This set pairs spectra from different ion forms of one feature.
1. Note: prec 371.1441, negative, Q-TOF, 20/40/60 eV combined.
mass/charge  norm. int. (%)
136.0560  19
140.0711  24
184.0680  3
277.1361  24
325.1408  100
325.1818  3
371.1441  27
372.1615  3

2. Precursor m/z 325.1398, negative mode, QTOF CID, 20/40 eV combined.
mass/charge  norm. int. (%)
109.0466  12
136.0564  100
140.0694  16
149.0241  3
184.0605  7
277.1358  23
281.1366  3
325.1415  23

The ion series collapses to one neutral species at 326.1459 from 371.1441 as [M+HCOO]-, 326.1471 from 325.1398 as [M-H]-.
- Proposed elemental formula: C16H23FN2O2S
- Can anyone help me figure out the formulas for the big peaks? from the [M+HCOO]- precursor, 325.1408 C16H22FN2O2S-, 277.1361 C15H18FN2O2-, 140.0711 C7H10NO2-, 136.0560 C8H7FN-
- Any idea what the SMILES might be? CSCc1cc(F)ccc1CNC(=O)NCC1CCC(O)C1
